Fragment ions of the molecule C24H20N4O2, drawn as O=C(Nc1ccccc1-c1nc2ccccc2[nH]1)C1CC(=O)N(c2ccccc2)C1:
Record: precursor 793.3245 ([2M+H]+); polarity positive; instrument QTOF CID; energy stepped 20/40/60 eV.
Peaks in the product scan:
dominant (>30%): 397.166 [C24H21N4O2+]
intermediate (5-30%): 292.108 [C17H14N3O2+]	210.102 [C13H12N3+]
minor (<5%): 304.109 [C18H14N3O2+]
